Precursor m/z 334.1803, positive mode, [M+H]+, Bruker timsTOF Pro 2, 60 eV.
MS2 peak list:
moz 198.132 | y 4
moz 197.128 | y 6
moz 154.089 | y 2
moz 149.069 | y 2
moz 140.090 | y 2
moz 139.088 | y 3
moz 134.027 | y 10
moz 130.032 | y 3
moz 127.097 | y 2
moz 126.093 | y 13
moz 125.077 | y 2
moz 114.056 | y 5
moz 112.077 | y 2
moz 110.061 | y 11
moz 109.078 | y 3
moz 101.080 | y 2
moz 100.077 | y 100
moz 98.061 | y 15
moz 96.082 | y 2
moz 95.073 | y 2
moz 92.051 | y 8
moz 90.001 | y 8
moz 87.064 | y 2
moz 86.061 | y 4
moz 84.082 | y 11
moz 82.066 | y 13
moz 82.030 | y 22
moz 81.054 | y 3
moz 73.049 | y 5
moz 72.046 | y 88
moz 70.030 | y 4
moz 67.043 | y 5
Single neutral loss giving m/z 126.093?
C7H16N2O3S
From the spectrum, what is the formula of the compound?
C14H27N3O4S
Structure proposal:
CCN(CC)C(=O)N1CCCC(S(=O)(=O)N2CCOCC2)C1
